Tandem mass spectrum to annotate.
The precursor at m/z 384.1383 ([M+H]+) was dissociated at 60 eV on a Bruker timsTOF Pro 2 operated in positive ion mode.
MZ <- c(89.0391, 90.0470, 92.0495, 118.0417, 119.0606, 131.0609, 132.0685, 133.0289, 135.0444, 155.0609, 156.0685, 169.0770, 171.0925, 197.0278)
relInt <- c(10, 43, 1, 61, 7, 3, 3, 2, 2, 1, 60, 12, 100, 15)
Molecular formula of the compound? C20H21N3O3S
Notes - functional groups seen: amide, benzene ring, pyrrolidine, imidazole
Candidate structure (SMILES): CS(=O)(=O)Cc1cccc(C(=O)N2CCCC2c2nc3ccccc3[nH]2)c1
